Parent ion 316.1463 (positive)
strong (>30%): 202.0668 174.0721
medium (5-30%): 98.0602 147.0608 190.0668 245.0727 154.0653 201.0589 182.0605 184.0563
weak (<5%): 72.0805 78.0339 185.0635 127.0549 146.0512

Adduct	[M+H]+
Candidate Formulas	C18H22NO2P (+0.7 ppm), C14H19F2N3O3 (-1.3 ppm), C17H18FN3O2 (+2.3 ppm), C9H23ClFN7S (-5.7 ppm), C13H27Cl2NO3 (+7.1 ppm); 34 CHNOPSFCl formulas within 10 ppm
Formula	C17H18FN3O2
Fragments	245.0727 C13H10FN2O2+; 202.0668 C12H9FNO+; 190.0668 C11H9FNO+; 174.0721 C11H9FN+; 98.0602 C5H8NO+
Neutral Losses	C4H9N (pyrrolidine) to 245.0727
Smiles	O=C(NCc1cccnc1Oc1cccc(F)c1)N1CCCC1
Instrument	Bruker timsTOF Pro 2
Collision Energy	40 eV
Ccs	176.0
